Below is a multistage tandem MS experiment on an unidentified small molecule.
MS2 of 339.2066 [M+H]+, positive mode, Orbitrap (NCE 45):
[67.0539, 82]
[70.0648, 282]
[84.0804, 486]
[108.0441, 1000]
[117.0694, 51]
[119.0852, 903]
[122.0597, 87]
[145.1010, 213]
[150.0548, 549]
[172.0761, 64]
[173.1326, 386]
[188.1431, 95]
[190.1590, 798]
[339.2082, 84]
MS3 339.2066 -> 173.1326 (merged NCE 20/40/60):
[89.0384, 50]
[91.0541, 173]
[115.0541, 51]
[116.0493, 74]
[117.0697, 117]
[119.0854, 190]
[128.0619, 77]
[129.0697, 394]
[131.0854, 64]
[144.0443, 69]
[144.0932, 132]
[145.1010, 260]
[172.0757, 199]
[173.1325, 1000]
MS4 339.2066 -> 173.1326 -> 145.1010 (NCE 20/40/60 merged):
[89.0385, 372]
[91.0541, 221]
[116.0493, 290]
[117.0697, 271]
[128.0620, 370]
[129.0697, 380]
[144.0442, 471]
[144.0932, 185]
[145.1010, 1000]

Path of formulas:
C21H27N2O2+ -(C8H10N2O2)-> C13H17+ -(C2H4)-> C11H13+
{"formula": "C21H26N2O2", "smiles": "CCc1ccc(C2CCCN(C(=O)CCc3ccc(=O)[nH]c3)C2)cc1"}
